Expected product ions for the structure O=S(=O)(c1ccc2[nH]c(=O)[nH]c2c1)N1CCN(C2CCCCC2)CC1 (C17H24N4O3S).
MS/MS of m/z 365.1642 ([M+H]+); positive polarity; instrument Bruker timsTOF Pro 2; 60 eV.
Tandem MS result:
strong (>30%): 85.076 [C4H9N2+] 87.092 [C4H11N2+] 105.045 [C6H5N2+] 125.108 [C7H13N2+] 126.128 [C8H16N+] 133.041 [C7H5N2O+]
medium (5-30%): 83.060 [C4H7N2+] 83.086 [C6H11+] 112.113 [C7H14N+] 124.112 [C8H14N+] 135.055 [C7H7N2O+] 149.035
Ion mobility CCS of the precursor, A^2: 189.6
